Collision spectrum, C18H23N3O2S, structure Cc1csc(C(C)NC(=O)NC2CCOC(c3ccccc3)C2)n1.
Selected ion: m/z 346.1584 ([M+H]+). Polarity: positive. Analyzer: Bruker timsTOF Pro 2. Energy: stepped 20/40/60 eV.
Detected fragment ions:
mz,intensity,formula
73.0110,6,
74.0603,3,C3H8NO+
100.0219,3,C4H6NS+
115.0546,3,C9H7+
117.0702,15,C9H9+
126.0377,100,C6H8NS+
128.0339,5,
128.0624,4,C10H8+
143.0641,24,C6H11N2S+
169.0434,19,C7H9N2OS+
346.1585,3,C18H24N3O2S+
